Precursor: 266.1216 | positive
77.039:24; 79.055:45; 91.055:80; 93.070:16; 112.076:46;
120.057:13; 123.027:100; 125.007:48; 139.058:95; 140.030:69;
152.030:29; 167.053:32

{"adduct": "[M+H]+", "formula": "C14H19NO2S", "precursor_ion": "C14H20NO2S+", "fragments": "167.053 C9H11OS+, 140.030 C7H8OS+, 139.058 C8H11S+, 125.007 C6H5OS+, 123.027 C7H7S+, 112.076 C6H10NO+, 91.055 C7H7+, 79.055 C6H7+", "diagnostic_ions": "77.039 = phenyl", "smiles": "CSc1ccc(OC(C)C(=O)NC2CC2C)cc1", "instrument": "Bruker timsTOF Pro 2", "collision_energy": "40 eV", "ccs": "245.6"}
